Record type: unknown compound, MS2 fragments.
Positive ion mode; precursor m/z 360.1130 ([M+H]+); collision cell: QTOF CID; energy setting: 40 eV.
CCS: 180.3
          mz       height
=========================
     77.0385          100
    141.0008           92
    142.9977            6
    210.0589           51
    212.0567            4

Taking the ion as [M+H]+, the neutral mass is 360.1130 - 1.0073 = 359.1057 Da.
Taking C16H17N5O3S from the 92 candidates at 10 ppm (+1.4 ppm error, RDBE 11).
Annotated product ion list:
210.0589 C10H12NO2S+, loss of C6H6N4O
141.0008 C6H5O2S+, loss of C10H13N5O
77.0385 C6H5+, loss of C10H13N5O3S; phenyl
Observed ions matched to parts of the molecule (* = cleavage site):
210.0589 *C1CCCN1S(=O)(=O)c1ccccc1
141.0008 *S(=O)(=O)c1ccccc1
77.0385 *c1ccccc1
The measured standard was 5-[(2R)-1-(benzenesulfonyl)pyrrolidin-2-yl]-3-(4-methyl-1H-pyrazol-3-yl)-1,2,4-oxadiazole (C16H17N5O3S), SMILES Cc1c[nH]nc1-c1noc(C2CCCN2S(=O)(=O)c2ccccc2)n1.
